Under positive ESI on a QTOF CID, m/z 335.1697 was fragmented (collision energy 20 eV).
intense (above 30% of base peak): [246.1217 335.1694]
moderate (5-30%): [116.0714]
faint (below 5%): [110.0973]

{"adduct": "[M+H]+", "candidate_formulas": "C14H21F3N4O2 (+2.3 ppm), C9H22ClF3N8 (+4.8 ppm), C13H27N4O2PS (+9.5 ppm); 38 CHNOPSFCl formulas within 10 ppm", "formula": "C14H21F3N4O2", "smiles": "CN(C)C(=O)OCCN1CCC(c2nc(C(F)(F)F)c[nH]2)CC1"}
